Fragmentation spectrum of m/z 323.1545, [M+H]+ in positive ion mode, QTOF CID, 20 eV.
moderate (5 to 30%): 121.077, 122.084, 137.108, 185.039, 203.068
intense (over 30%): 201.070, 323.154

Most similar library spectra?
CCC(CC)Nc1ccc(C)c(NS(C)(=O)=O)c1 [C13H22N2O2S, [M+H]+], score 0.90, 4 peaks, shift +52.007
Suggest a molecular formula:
C15H22N4O2S
Candidate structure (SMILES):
CCc1nn(C)c(CC)c1S(=O)(=O)N(C)c1cccc(C)n1
